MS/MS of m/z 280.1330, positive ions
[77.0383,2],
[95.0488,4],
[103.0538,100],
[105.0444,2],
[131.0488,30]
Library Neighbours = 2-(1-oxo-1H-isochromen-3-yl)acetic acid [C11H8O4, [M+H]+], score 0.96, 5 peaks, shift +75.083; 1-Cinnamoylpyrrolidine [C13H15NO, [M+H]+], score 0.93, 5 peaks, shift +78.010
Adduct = [M+H-H2O]+
Candidate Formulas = C18H19NO3 (-0.7 ppm), C12H20N5O2P (+2.8 ppm), C11H19N7OS (-3.0 ppm), C13H19F4NO2 (+3.7 ppm), C15H20FNO4 (-4.5 ppm); 16 CHNOPSFCl formulas within 5 ppm
Formula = C18H19NO3
Smiles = COc1ccc(C(O)CNC(=O)C=Cc2ccccc2)cc1
Name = (-)-aegeline
Reported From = Aegle marmelos, Zanthoxylum coriaceum, Zanthoxylum acuminatum
Instrument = Orbitrap ID-X
Collision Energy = 60% (normalized)
